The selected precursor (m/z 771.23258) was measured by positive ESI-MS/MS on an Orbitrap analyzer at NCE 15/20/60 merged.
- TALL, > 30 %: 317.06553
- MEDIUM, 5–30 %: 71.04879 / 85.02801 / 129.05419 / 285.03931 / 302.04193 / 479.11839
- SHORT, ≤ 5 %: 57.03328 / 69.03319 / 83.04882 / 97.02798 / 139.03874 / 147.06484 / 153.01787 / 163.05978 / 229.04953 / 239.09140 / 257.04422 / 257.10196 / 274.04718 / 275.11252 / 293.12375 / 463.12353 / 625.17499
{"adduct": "[M+H]+", "formula": "C34H42O20", "smiles": "COc1cc(-c2oc3cc(O)cc(O)c3c(=O)c2OC2OC(COC3OC(C)C(O)C(O)C3O)C(O)C(O)C2OC2OC(C)C(O)C(O)C2O)ccc1O", "name": "Typhaneoside", "reported_from": "Calendula officinalis"}
